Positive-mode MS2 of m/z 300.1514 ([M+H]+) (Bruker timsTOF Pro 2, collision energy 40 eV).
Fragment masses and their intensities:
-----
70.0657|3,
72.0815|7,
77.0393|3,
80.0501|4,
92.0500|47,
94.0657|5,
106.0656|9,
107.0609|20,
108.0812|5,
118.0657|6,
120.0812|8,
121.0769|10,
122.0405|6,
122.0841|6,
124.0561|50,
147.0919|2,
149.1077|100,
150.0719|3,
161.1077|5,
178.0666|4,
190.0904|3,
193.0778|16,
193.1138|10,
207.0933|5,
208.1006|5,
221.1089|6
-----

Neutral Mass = 299.1434
Formula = C17H18FN3O
Rdbe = 10
Smiles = CN(Cc1ccccn1)C1CCN(c2ccccc2F)C1=O
Name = 1-(2-fluorophenyl)-3-{methyl[(pyridin-2-yl)methyl]amino}pyrrolidin-2-one
